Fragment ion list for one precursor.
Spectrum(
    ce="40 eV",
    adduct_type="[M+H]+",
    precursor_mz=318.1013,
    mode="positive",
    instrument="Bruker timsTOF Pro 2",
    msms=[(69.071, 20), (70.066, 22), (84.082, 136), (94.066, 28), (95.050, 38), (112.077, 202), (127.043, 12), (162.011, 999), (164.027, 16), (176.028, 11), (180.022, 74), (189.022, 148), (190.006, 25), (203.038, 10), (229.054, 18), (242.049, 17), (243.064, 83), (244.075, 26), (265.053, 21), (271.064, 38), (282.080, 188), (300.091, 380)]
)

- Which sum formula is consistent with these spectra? C16H16ClN3O2
- Top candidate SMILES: O=C1CCCC(CNC(=O)c2ccc3ccc(Cl)cc3n2)N1
